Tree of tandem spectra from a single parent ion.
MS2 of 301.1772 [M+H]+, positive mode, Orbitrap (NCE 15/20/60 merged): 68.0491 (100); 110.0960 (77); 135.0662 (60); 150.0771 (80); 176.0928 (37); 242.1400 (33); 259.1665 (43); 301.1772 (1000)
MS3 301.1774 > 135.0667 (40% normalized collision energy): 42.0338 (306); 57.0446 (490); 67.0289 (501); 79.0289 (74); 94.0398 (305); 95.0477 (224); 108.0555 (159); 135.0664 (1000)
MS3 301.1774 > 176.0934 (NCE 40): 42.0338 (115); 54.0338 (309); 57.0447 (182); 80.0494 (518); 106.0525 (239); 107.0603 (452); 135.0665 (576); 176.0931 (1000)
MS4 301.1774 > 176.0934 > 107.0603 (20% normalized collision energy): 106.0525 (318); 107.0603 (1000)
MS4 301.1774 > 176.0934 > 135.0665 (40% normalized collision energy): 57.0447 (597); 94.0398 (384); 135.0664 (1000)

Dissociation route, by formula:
C15H21N6O+ -(C9H14N2O)-> C6H7N4+
C15H21N6O+ -(C7H11NO)-> C8H10N5+ -(C2H3N3)-> C6H7N2+
C15H21N6O+ -(C7H11NO)-> C8H10N5+ -(C2H3N)-> C6H7N4+
1. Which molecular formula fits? C15H20N6O
2. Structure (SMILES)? CC(=O)N1CC2CC(C)N(c3ccc4nnc(C)n4n3)C2C1
